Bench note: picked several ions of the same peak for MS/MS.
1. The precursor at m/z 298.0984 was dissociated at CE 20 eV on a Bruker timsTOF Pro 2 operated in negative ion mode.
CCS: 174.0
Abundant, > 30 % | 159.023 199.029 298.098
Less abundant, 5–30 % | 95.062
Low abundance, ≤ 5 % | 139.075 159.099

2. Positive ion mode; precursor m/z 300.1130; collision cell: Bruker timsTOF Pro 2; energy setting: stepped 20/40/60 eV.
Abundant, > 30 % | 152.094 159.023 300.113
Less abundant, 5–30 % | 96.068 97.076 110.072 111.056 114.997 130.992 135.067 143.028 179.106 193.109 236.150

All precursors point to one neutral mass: 299.1057 from 298.0984 as [M-H]-, 299.1057 from 300.1130 as [M+H]+.
formula	C11H17N5O3S
fragments	from the [M+H]+ precursor, 159.023 C5H7N2O2S+; 130.992 C3H3N2O2S+; 111.056 C5H7N2O+; 97.076 C5H9N2+; 96.068 C5H8N2+
smiles	CCn1cc(S(=O)(=O)Nc2noc(C(C)(C)C)n2)cn1
name	N-(5-tert-butyl-1,2,4-oxadiazol-3-yl)-1-ethyl-1H-pyrazole-4-sulfonamide
